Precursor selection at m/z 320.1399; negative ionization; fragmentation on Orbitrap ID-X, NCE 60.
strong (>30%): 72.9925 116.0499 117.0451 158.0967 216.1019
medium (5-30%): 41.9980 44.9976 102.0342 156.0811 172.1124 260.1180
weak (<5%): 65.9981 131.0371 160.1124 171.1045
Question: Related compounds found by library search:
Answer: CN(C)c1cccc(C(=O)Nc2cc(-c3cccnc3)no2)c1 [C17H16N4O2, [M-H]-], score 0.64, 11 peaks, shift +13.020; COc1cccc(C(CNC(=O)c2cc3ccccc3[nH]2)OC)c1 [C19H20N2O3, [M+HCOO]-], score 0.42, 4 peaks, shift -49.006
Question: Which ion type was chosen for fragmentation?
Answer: [M-H]-
Question: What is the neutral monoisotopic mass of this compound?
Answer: 321.1477
Question: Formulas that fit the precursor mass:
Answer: C16H23ClF3N (+0.2 ppm), C14H20ClN7 (+1.0 ppm), C19H19N3O2 (-1.7 ppm), C13H24ClF4NO (-3.4 ppm); 17 CHNOPSFCl formulas within 5 ppm
Question: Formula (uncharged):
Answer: C19H19N3O2
Question: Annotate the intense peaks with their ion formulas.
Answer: 260.1180 C17H14N3-, 160.1124 C11H14N-, 158.0967 C11H12N-, 156.0811 C11H10N-, 117.0451 C7H5N2-, 102.0342 C7H4N-, 65.9981 C3NO-, 41.9980 CNO-
Question: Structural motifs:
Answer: amide, benzene ring, pyridine
Question: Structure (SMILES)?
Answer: CC(C)(C)c1ccc(C(=O)Nc2cc(-c3ccccn3)no2)cc1
Question: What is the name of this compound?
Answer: 4-TERT-BUTYL-N-[3-(PYRIDIN-2-YL)-1,2-OXAZOL-5-YL]BENZAMIDE
